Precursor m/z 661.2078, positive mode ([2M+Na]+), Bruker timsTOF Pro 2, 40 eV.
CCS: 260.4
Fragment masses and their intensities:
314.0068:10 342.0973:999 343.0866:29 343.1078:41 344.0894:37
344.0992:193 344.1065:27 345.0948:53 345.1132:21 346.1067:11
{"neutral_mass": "319.1088", "formula": "C16H18ClN3O2", "fragments": "342.0973 C16H18ClN3NaO2+"}
